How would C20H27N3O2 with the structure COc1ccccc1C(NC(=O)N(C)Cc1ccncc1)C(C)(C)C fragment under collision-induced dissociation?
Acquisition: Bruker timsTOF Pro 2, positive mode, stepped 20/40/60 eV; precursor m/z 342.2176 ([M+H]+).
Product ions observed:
80.049 12 C5H6N+
91.054 73 C7H7+
93.070 9 C7H9+
105.070 24 C8H9+
121.065 95 C8H9O+
121.077 57 C7H9N2+
122.073 15 C6H8N3+
135.081 71
165.090 8
166.098 42 C8H12N3O+
177.128 36 C12H17O+
342.218 100 C20H28N3O2+
